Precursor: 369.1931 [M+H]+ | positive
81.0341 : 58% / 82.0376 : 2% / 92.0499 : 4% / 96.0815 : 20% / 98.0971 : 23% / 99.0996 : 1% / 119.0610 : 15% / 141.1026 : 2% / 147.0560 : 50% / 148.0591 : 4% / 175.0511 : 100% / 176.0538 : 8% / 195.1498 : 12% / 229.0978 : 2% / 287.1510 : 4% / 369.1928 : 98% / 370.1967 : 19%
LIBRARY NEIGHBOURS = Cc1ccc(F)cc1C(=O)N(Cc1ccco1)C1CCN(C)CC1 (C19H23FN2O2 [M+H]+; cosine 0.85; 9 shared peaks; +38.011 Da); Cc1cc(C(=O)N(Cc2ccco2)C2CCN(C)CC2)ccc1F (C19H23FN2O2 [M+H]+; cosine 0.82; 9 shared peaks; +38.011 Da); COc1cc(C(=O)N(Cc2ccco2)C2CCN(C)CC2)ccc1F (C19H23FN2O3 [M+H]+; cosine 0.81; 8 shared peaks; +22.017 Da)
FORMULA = C20H24N4O3
FRAGMENTS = 175.0511 C9H7N2O2+, 147.0560 C8H7N2O+, 98.0971 C6H12N+, 96.0815 C6H10N+, 81.0341 C5H5O+
RDBE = 11
SMILES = CN1CCC(N(Cc2ccco2)C(=O)c2ccc3[nH]c(=O)n(C)c3c2)CC1
NAME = N-[(furan-2-yl)methyl]-3-methyl-N-(1-methylpiperidin-4-yl)-2-oxo-2,3-dihydro-1H-1,3-benzodiazole-5-carboxamide
INSTRUMENT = Bruker timsTOF Pro 2
COLLISION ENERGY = 20/40/60 eV combined
CCS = 191.7
